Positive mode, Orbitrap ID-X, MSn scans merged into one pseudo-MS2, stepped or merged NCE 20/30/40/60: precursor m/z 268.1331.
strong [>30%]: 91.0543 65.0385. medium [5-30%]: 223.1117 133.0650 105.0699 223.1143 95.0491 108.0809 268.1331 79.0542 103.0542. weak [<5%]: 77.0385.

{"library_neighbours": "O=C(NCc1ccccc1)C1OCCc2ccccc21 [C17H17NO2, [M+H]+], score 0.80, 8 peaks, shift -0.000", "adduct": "[M+H]+", "candidate_formulas": "C17H17NO2 (-0.4 ppm), C8H19FN5O2P (-0.8 ppm), C7H15F2N7O2 (+1.1 ppm), C12H18ClN5 (+2.8 ppm); 11 CHNOPSFCl formulas within 5 ppm", "formula": "C17H17NO2", "fragments": "223.1117 C16H15O+, 91.0543 C7H7+, 65.0385 C5H5+", "smiles": "O=C(NCc1ccccc1)C1CCOc2ccccc21"}
